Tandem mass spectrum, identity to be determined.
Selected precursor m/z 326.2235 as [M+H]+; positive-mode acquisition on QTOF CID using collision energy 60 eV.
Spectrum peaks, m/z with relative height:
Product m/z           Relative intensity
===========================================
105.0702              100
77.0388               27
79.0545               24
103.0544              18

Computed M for [M+H]+: 326.2235 - 1.0073 = 325.2162
Got 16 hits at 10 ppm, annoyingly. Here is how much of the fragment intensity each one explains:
C17H28FN3O2 -1.0 ppm, 100%
C20H27N3O +2.5 ppm, 100%
C18H32NO2P -2.6 ppm, 100%
C13H24FN9 +7.2 ppm, 100%
C17H31N3OS -7.9 ppm, 100%
Candidates C20H27N3O and C13H24FN9 explain the spectrum equally; C20H27N3O is correct (+2.5 ppm, RDBE 9).
Annotated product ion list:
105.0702 C8H9+, loss of C12H19N3O
103.0544 C8H7+, loss of C12H21N3O
79.0545 C6H7+, loss of C14H21N3O
77.0388 C6H5+, loss of C14H23N3O; phenyl
Substructure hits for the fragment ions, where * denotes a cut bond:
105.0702 *Cc1cccc(C)c1
103.0544 *Cc1cccc(C)c1
79.0545 *c1cccc(*)c1
77.0388 *c1cccc(*)c1
Identification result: 1-cyano-N-{1-[(3-methylphenyl)methyl]piperidin-4-yl}cyclopentane-1-carboxamide (C20H27N3O) with SMILES Cc1cccc(CN2CCC(NC(=O)C3(C#N)CCCC3)CC2)c1.
